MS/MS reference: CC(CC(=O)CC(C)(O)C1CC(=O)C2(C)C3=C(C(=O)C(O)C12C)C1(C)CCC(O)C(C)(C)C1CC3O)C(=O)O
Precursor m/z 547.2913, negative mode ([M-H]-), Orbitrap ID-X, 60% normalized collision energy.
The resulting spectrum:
strong (>30%): 129.055 [C6H9O3-]
medium (5-30%): 85.066 [C5H9O-] 111.045 [C6H7O2-] 267.066
weak (<5%): 265.145 [C15H21O4-] 301.181 [C19H25O3-] 399.219 [C24H31O5-]
